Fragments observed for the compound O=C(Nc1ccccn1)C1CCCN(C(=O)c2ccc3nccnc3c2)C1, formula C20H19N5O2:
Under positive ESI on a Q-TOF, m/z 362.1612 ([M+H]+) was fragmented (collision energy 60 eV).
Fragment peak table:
{"x": [78.0340, 95.0606, 102.0340, 129.0452, 157.0402], "i": [3, 5, 17, 100, 66], "ion": ["C5H4N+", "C5H7N2+", "", "C8H5N2+", "C9H5N2O+"]}
